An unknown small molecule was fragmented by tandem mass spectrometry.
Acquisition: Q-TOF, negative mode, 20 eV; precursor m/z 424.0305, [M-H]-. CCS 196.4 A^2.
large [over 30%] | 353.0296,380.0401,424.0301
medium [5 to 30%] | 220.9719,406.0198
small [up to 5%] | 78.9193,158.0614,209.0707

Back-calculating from [M-H]-, 424.0305 + 1.0073 yields a neutral mass of 425.0378 Da.
Allowing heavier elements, C20H16BrN3O3 fits at +0.6 ppm (RDBE 14).
Annotated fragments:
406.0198 C20H13BrN3O2-, loss of water (H2O)
380.0401 C19H15BrN3O-, loss of carbon dioxide (CO2)
353.0296 C18H14BrN2O-, loss of C2HNO2
220.9719 C9H6BrN2-, loss of C11H9NO3
Give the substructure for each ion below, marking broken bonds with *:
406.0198 *C(=O)C1Cc2ccccc2CN1C(=O)c1cnn(-c2ccc(Br)cc2)c1
380.0401 *C1Cc2ccccc2CN1C(=O)c1cnn(-c2ccc(Br)cc2)c1
220.9719 *c1cnn(-c2ccc(Br)cc2)c1
Result: 2-[1-(4-bromophenyl)-1H-pyrazole-4-carbonyl]-1,2,3,4-tetrahydroisoquinoline-3-carboxylic acid | C20H16BrN3O3 | O=C(O)C1Cc2ccccc2CN1C(=O)c1cnn(-c2ccc(Br)cc2)c1
